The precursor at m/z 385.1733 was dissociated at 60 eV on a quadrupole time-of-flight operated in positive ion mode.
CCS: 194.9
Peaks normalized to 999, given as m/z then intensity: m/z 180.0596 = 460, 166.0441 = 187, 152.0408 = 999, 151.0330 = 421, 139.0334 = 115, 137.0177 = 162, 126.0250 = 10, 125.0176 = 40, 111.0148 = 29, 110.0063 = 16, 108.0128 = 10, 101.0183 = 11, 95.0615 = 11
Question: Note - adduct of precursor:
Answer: [M+H]+
Question: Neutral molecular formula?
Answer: C17H28N4O2S2
Question: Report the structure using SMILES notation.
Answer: Cc1nc2sccn2c1CN(C)S(=O)(=O)N1CCC(C(C)(C)C)CC1
Question: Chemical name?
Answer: 4-tert-butyl-N-methyl-N-({6-methylimidazo[2,1-b][1,3]thiazol-5-yl}methyl)piperidine-1-sulfonamide
